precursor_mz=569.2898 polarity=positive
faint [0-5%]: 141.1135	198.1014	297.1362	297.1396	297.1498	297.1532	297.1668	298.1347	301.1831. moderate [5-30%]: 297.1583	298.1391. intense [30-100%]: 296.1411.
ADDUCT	[2M+Na]+
FORMULA	C12H23N3O2S
INSTRUMENT	Bruker timsTOF Pro 2
COLLISION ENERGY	40 eV
CCS	240.8
